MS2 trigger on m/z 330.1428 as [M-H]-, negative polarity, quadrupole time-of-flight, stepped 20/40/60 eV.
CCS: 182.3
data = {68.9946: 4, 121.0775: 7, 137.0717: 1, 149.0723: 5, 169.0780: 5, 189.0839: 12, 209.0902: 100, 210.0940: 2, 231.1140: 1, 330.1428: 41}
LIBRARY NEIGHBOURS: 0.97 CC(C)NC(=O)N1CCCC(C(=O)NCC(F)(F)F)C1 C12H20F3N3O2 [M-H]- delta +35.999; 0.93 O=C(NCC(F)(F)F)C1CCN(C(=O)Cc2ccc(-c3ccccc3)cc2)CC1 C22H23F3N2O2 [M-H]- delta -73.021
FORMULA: C15H20F3N3O2
PRECURSOR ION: C15H19F3N3O2-
NAME: 1-[(3-hydroxy-6-methylpyridin-2-yl)methyl]-N-(2,2,2-trifluoroethyl)piperidine-3-carboxamide
SMILES: Cc1ccc(O)c(CN2CCCC(C(=O)NCC(F)(F)F)C2)n1
